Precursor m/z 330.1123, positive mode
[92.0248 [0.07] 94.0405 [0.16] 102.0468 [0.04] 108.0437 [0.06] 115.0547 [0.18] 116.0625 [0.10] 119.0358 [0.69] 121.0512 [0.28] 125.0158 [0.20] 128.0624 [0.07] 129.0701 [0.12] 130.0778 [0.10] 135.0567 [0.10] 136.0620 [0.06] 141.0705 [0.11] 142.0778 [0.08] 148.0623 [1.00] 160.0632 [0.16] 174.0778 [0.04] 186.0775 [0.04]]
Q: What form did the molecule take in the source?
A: [M+H]+
Q: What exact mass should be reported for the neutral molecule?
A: 329.1043
Q: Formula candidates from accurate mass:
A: C12H25FNO2PS2 (+0.6 ppm), C16H16ClN5O (+2.1 ppm), C16H18F3NOS (-3.3 ppm); 60 CHNOPSFCl formulas within 10 ppm
Q: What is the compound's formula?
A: C16H16ClN5O
Q: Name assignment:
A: [(3S,4R)-4-(4-chlorophenyl)-1-(7H-purin-6-yl)pyrrolidin-3-yl]methanol
Q: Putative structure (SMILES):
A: OCC1CN(c2ncnc3nc[nH]c23)CC1c1ccc(Cl)cc1
Q: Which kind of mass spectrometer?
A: Bruker timsTOF Pro 2
Q: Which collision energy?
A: 60 eV
Q: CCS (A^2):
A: 181.3
